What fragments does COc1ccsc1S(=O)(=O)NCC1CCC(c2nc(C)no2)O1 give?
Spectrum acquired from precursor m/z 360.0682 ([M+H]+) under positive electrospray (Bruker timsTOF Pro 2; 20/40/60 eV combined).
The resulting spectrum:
Peak: 80.050, Intensity: 2 = C5H6N+
Peak: 82.066, Intensity: 8 = C5H8N+
Peak: 85.011, Intensity: 9 = C4H5S+
Peak: 93.034, Intensity: 5
Peak: 101.006, Intensity: 10 = C4H5OS+
Peak: 129.001, Intensity: 9
Peak: 137.072, Intensity: 6 = C7H9N2O+
Peak: 149.072, Intensity: 21 = C8H9N2O+
Peak: 166.099, Intensity: 14 = C8H12N3O+
Peak: 176.969, Intensity: 22 = C5H5O3S2+
Peak: 246.056, Intensity: 100
Peak: 360.070, Intensity: 7 = C13H18N3O5S2+
